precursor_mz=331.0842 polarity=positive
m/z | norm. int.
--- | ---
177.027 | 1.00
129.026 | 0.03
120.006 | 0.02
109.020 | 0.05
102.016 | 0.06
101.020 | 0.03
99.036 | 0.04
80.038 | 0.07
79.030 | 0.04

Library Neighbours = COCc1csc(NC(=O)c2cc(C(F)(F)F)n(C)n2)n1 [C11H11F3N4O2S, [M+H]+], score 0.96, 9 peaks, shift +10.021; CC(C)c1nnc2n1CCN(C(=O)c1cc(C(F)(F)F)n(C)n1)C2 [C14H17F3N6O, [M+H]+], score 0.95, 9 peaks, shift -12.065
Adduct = [M+H]+
Formula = C13H13F3N4OS
Rdbe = 8
Smiles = Cc1csc(N(C(=O)c2cc(C(F)(F)F)n(C)n2)C2CC2)n1
Instrument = Bruker timsTOF Pro 2
Collision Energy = 60 eV
Ccs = 169.1
